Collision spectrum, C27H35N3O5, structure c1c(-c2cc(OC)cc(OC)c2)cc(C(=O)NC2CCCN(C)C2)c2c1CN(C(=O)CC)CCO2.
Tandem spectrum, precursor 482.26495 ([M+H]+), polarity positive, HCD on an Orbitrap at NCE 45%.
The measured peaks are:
98.09621 100 C6H12N+
287.09134 91
269.08087 30 C16H13O4+
312.12308 17 C18H18NO4+
368.14880 13 C21H22NO5+
70.06497 7 C4H8N+
113.10706 3 C6H13N2+
383.19669 2 C22H27N2O4+
